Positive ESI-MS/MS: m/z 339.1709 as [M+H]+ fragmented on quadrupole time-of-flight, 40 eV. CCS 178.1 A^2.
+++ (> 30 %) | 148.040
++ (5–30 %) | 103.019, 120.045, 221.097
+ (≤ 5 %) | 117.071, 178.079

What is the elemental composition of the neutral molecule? C20H22N2O3. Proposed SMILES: Cc1ccccc1C1CN(C(=O)c2ccc(C(N)=O)cc2)C(C)CO1.
